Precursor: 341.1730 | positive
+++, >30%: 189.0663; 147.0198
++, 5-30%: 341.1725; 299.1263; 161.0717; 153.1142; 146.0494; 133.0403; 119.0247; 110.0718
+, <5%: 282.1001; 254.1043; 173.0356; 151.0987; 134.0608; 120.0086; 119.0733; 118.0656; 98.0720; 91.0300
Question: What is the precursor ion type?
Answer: [M+H]+
Question: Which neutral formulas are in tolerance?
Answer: C15H33O2PS2 (-0.7 ppm), C9H22ClFN10O (+1.9 ppm), C17H20N6O2 (+2.8 ppm), C13H26ClFN4O3 (-5.9 ppm), C19H29ClOS (+8.7 ppm); 49 CHNOPSFCl formulas within 10 ppm
Question: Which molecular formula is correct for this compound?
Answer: C17H20N6O2
Question: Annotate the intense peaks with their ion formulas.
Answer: 189.0663 C10H9N2O2+; 153.1142 C7H13N4+; 147.0198 C7H3N2O2+
Question: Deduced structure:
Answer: CCCc1noc2ncc(C(=O)N3CCn4c(CC)nnc4C3)cc12
Question: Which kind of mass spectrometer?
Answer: Bruker timsTOF Pro 2
Question: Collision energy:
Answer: 40 eV
Question: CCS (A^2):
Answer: 192.2
